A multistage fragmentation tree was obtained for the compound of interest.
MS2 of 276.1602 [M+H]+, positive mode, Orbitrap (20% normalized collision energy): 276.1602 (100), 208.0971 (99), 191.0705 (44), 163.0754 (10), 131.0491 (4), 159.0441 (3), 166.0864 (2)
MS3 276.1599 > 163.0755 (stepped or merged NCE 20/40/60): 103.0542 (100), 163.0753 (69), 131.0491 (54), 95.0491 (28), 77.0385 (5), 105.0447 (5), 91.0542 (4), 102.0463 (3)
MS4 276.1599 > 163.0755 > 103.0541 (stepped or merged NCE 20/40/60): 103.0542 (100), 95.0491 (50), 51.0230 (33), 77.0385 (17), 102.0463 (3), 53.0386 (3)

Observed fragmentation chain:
C16H22NO3+ -(C6H11NO)-> C10H11O2+ -(C2H4O2)-> C8H7+
{"formula": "C16H21NO3", "smiles": "C1CCC(Oc2cc(C3CNC(=O)C3)ccc2OC)C1", "name": "Rolipram"}
